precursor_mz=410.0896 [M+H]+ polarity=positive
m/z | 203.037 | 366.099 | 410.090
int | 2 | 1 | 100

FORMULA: C21H16ClN3O4
PRECURSOR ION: C21H17ClN3O4+
RDBE: 15
SMILES: COc1cccc(OC)c1-c1cc(C(=O)O)nn1-c1ccnc2cc(Cl)ccc12
INSTRUMENT: Orbitrap ID-X
COLLISION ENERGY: NCE 20%
